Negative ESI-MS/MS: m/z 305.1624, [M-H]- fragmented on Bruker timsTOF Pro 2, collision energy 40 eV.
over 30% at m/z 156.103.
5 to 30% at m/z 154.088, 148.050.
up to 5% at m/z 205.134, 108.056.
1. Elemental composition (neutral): C15H22N4O3
2. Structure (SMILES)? O=C(O)CCC1CCCN(C(=O)Cn2cc(C3CC3)nn2)C1
